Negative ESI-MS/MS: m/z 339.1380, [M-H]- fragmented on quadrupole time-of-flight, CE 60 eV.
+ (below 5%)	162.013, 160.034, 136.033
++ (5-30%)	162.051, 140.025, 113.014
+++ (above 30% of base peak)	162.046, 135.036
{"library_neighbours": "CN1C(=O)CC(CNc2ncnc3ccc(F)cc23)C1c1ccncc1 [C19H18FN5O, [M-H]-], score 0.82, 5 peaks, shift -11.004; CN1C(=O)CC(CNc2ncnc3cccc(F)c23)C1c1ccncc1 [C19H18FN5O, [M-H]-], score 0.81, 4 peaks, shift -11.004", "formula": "C17H17FN6O", "fragments": "162.046 C8H5FN3-, 140.025 C8H2N3-", "groups": "lactam, benzene ring, pyrazole, pyrimidine, aryl fluoride", "smiles": "n1cnc(NC2CC(=O)N(C)C2c2ccnn2C)c2cc(F)ccc12"}
